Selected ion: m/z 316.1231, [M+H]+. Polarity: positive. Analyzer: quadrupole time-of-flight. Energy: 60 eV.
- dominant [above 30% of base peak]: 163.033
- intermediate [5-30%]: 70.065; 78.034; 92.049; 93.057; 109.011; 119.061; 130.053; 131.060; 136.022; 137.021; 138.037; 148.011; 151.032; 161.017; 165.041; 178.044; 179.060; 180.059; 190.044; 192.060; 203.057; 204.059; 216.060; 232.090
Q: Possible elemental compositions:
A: C7H19ClFN9S (+0.5 ppm), C15H17N5OS (+1.4 ppm), C10H17F4N5S (+5.5 ppm); 42 CHNOPSFCl formulas within 10 ppm
Q: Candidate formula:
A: C15H17N5OS
Q: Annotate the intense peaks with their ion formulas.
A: 192.060 C9H10N3S+, 190.044 C9H8N3S+, 163.033 C8H7N2S+
Q: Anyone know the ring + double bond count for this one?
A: 10
Q: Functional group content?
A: pyrrolidine, thiophene, pyrimidine
Q: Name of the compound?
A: 3-(1-{5,6-dimethylthieno[2,3-d]pyrimidin-4-yl}pyrrolidin-2-yl)-5-methyl-1,2,4-oxadiazole
Q: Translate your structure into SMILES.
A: C1CCN(c2ncnc3sc(C)c(C)c23)C1c1noc(C)n1
